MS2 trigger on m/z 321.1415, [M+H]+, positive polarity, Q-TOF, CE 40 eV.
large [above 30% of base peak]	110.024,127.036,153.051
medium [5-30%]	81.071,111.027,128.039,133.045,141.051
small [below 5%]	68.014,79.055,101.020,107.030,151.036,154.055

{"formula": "C17H18F2N2O2", "smiles": "C1CCC(CNC(=O)c2ncoc2C)(c2cccc(F)c2F)C1"}
